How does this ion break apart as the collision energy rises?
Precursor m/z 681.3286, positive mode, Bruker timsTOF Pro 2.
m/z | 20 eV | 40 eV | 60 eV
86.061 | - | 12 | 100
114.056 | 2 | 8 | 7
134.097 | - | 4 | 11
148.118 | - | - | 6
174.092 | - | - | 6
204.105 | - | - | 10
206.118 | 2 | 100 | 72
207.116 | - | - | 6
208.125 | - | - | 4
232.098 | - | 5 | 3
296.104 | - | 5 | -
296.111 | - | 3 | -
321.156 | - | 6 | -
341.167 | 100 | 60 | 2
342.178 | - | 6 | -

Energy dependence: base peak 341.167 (C17H23F2N2O3+) at low CE -> 86.061 (C4H8NO+) at high CE.
Precursor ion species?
[2M+H]+
Propose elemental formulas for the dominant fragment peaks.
341.167 C17H23F2N2O3+, 134.097 C9H12N+, 86.061 C4H8NO+
What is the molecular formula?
C17H22F2N2O3
What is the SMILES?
FC(C)(F)CCNC(=O)C1OCC(=O)N(CC)C1c1ccccc1
